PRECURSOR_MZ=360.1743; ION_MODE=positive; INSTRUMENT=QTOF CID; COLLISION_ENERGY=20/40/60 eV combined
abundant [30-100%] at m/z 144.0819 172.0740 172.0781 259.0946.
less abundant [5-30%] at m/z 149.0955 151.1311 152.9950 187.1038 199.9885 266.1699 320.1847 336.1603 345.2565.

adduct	[M+H]+
neutral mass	359.1667
precursor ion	C19H26N3O2S+
fragments	172.0781 C8H14NOS+, 172.0740 C11H10NO+
formula	C19H25N3O2S
rdbe	9
groups	amide, thioether, benzene ring, indole
smiles	Cc1cc(C)c2cc(C(=O)N3CSCC3C(=O)N(C)C(C)C)[nH]c2c1
